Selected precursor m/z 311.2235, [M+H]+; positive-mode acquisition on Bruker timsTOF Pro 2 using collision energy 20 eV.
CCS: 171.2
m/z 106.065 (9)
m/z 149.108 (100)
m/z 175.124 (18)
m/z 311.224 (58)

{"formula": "C19H26N4", "fragments": "175.124 C11H15N2+, 149.108 C9H13N2+, 106.065 C7H8N+", "smiles": "CC(c1ccccn1)N(C)CC1CCN(C)C1c1cccnc1"}
